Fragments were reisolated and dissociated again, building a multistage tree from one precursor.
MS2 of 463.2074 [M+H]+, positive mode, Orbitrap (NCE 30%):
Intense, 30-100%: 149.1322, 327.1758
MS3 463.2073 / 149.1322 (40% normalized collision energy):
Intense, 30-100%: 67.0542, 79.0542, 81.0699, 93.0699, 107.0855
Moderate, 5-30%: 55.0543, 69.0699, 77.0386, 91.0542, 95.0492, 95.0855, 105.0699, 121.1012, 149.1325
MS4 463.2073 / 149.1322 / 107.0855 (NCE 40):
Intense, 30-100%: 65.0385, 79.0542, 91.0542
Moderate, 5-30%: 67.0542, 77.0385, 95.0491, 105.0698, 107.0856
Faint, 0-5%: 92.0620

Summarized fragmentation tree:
C24H32FN2O4S+, minus C13H15FN2O4S gives C11H17+, minus C3H6 gives C8H11+
Q: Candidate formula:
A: C24H31FN2O4S
Q: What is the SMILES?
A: O=C(NS(=O)(=O)N1CCC1)c1cc(C2CC2)c(OCC23CC4CC(CC(C4)C2)C3)cc1F
